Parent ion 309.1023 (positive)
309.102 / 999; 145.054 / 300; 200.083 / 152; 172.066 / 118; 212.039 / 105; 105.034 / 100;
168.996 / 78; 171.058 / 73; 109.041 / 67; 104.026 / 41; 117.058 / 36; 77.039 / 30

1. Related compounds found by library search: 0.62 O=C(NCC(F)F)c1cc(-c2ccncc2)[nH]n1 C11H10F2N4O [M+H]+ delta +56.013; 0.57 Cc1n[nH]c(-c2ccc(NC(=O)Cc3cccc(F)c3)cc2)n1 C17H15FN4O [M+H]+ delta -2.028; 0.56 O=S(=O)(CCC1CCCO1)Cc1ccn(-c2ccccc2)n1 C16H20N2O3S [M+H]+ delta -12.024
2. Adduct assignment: [M+H]+
3. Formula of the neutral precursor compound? C13H16N4O3S
4. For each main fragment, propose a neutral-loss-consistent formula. 212.039 C9H10NO3S+, 200.083 C11H10N3O+, 105.034 C7H5O+
5. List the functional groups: amide; sulfonamide; benzene ring; pyrazole
6. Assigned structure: CCNS(=O)(=O)c1cccc(C(=O)Nc2cnn(C)c2)c1
7. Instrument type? Bruker timsTOF Pro 2
8. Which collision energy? 20/40/60 eV combined
9. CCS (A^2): 183.6
